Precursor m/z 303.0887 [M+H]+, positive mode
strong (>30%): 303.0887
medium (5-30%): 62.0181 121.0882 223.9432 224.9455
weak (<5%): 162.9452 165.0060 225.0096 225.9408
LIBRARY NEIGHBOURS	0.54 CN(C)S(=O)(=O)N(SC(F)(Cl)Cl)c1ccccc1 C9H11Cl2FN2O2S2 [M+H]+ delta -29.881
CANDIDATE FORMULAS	C12H13F3N4S (+0.4 ppm), C13H19Cl2F3 (-0.6 ppm), C10H10N10S (+1.2 ppm), C11H12F2N4O4 (-4.1 ppm), C11H17F3O4S (+4.8 ppm); 27 CHNOPSFCl formulas within 5 ppm
FORMULA	C12H13F3N4S
SMILES	CN(C)c1cccc(-n2c(C(F)(F)F)nn(C)c2=S)c1
INSTRUMENT	Orbitrap ID-X
COLLISION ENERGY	NCE 20%
